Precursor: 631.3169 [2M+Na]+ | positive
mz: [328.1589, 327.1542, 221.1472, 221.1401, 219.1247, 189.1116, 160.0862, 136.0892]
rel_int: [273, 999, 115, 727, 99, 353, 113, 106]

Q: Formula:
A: C14H20N6O2
Q: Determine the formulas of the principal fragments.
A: 327.1542 C14H20N6NaO2+; 221.1401 C11H17N4O+; 160.0862 C9H10N3+
Q: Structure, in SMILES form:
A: COC1CC(c2nc(C3CC3)n[nH]2)N(Cc2noc(C)n2)C1
Q: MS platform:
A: Bruker timsTOF Pro 2
Q: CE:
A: 60 eV
Q: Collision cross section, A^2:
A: 235.5
